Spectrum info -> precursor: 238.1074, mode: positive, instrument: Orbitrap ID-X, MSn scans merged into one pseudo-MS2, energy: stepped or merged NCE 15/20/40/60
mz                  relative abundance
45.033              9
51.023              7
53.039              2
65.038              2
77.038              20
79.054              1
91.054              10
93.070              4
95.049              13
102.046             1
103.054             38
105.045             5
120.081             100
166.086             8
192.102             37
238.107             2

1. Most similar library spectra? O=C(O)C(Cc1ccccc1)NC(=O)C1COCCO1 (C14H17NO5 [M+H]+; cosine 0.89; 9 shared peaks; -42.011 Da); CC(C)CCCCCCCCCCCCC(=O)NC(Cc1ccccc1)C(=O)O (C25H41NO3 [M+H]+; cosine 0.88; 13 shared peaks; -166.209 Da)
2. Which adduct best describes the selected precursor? [M+H]+
3. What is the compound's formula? C12H15NO4
4. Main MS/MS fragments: 192.102 C11H14NO2+; 120.081 C8H10N+; 103.054 C8H7+; 91.054 C7H7+; 77.038 C6H5+
5. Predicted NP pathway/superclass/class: Amino acids and Peptides / Small peptides / Dipeptides
6. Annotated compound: N-lactoyl-phenylalanine
7. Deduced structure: C(C)(O)C(=O)NC(Cc1ccccc1)C(=O)O
8. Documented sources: Mus musculus, Homo sapiens, Equus ferus and others
